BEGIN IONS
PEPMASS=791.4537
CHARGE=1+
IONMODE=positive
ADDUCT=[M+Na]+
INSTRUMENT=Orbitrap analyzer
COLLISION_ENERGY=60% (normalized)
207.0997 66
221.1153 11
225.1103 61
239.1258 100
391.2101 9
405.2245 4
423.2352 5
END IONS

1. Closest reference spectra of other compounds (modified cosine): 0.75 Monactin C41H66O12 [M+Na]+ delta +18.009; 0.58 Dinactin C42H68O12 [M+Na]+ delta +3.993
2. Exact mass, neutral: 768.4660
3. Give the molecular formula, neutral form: C41H68O13
4. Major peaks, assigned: 423.2352 C21H36NaO7+; 405.2245 C21H34NaO6+; 391.2101 C20H32NaO6+; 239.1258 C11H20NaO4+; 225.1103 C10H18NaO4+; 221.1153 C11H18NaO3+; 207.0997 C10H16NaO3+
5. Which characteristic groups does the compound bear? carboxylic acid; ester; alcohol
6. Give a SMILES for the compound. CCC(O)CC1CCC(C(C)C(=O)OC(C)CC2CCC(C(C)C(=O)OC(C)CC3CCC(C(C)C(=O)OC(C)CC4CCC(C(C)C(=O)O)O4)O3)O2)O1
